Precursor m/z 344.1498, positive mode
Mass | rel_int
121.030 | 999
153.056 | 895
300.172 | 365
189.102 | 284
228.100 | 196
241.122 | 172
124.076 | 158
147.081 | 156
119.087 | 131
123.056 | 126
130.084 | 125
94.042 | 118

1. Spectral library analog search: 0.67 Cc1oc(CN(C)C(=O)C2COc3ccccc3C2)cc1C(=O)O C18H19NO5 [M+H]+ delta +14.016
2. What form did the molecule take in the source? [M+H]+
3. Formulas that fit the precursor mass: C19H21NO5 (+1.6 ppm), C11H26ClN5O3S (-5.7 ppm), C13H30NO3PS2 (+6.0 ppm); 53 CHNOPSFCl formulas within 10 ppm
4. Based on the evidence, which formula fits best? C19H21NO5
5. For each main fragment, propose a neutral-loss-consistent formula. 153.056 C8H9O3+, 147.081 C10H11O+, 124.076 C7H10NO+, 121.030 C7H5O2+, 119.087 C9H11+
6. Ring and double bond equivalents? 10
7. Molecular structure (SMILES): COC(=O)c1cc(CNC(=O)C2Cc3cc(C)c(C)cc3O2)oc1C
8. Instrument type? Bruker timsTOF Pro 2
9. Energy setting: 40 eV
10. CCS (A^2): 269.9
